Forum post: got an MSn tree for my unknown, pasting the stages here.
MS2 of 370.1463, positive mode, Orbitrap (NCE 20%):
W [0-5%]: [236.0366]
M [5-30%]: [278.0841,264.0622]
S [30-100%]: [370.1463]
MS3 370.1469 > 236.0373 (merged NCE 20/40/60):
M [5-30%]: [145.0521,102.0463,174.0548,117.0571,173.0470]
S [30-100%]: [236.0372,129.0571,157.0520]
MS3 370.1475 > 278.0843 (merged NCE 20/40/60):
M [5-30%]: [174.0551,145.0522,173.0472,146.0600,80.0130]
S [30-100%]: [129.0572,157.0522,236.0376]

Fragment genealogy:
C21H24NO3S+ -(C10H14)-> C11H10NO3S+
C21H24NO3S+ -(C7H8)-> C14H16NO3S+
- Precursor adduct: [M+H]+
- Formula: C21H23NO3S
- Structure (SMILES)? CCCN1CC(c2ccc(S(C)(=O)=O)cc2)=C(c2ccc(C)cc2)C1=O
- Which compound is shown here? Imrecoxib
